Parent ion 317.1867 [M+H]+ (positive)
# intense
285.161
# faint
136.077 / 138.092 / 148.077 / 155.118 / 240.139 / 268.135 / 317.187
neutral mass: 316.1787
formula: C18H24N2O3
fragments: 285.161 C17H21N2O2+
neutral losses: CH4O (methanol) to 285.161
smiles: c1(COC)cccc(CC(=O)NC2CCC(=O)NC23CCC3)c1
instrument: Bruker timsTOF Pro 2
collision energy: 20 eV
ccs: 167.4
